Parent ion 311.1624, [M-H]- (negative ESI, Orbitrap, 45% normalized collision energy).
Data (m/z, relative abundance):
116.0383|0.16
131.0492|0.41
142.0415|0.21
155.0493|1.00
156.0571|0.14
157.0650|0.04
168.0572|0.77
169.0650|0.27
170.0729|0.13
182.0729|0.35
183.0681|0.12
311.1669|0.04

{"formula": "C16H20N6O", "smiles": "c1cc2nc[nH]c2cc1-n1cc(CN2CC(C)OC(C)C2)nn1"}
